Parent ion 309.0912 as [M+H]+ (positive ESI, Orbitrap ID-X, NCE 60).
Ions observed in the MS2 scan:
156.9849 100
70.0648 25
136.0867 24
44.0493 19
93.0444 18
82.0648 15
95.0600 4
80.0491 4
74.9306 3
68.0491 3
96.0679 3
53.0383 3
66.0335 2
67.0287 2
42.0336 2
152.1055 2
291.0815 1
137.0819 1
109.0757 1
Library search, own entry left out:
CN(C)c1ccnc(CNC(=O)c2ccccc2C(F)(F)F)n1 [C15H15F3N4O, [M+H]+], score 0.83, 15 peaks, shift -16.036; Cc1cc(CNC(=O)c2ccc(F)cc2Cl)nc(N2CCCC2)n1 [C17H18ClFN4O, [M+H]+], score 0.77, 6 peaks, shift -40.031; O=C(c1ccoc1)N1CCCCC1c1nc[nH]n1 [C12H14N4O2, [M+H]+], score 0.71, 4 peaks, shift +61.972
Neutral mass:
308.0840
Based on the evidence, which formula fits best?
C14H14ClFN4O
Best-matching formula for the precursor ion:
C14H15ClFN4O+
Fragmentation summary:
156.9849 C7H3ClFO+; 136.0867 C7H10N3+; 95.0600 C5H7N2+; 93.0444 C5H5N2+; 44.0493 C2H6N+
Enter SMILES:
CN(C)c1ccnc(CNC(=O)c2c(F)cccc2Cl)n1
